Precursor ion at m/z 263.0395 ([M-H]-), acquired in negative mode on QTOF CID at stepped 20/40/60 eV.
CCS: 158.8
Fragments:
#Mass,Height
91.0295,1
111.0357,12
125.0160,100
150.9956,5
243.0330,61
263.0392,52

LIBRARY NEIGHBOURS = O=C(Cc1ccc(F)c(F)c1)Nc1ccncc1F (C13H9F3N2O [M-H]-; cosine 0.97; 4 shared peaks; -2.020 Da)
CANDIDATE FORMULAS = C13H10ClFN2O (+0.8 ppm), C8H10F2N4O2S (-9.4 ppm), C14H13FS2 (+9.5 ppm); 37 CHNOPSFCl formulas within 10 ppm
FORMULA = C13H10ClFN2O
RDBE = 9
GROUPS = amide, benzene ring, pyridine, aryl fluoride, aryl chloride
SMILES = O=C(Cc1cccc(Cl)c1)Nc1ccncc1F
